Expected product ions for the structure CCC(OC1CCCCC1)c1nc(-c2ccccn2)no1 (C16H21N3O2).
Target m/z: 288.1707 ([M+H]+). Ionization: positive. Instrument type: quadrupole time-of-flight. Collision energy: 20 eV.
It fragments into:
Ion m/z,RA (%),Annotation
206.093,100,C10H12N3O2+
83.086,10,C6H11+
120.056,8,C6H6N3+
288.171,8,C16H22N3O2+
123.117,2,C9H15+
188.082,2,C10H10N3O+
148.051,2,C7H6N3O+
Ion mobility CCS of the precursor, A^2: 176.7
